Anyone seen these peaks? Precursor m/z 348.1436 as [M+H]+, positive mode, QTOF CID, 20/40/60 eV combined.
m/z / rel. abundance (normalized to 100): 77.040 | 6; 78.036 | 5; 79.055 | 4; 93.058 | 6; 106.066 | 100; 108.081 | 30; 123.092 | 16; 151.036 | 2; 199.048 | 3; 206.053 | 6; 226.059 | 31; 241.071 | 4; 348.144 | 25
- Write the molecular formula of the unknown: C17H16F3N5
- SMILES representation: Cc1ncccc1CNC(c1cccc(C(F)(F)F)c1)c1nnc[nH]1
- Structure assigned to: [(2-methylpyridin-3-yl)methyl][(4H-1,2,4-triazol-3-yl)[3-(trifluoromethyl)phenyl]methyl]amine
